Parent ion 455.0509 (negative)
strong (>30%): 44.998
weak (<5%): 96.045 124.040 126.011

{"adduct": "[M+HCOO]-", "formula": "C18H19ClN2O3S2", "smiles": "O=C1CN(CCc2cccs2)C2CS(=O)(=O)CC2N1c1ccc(Cl)cc1", "instrument": "Orbitrap ID-X", "collision_energy": "60% (normalized)"}
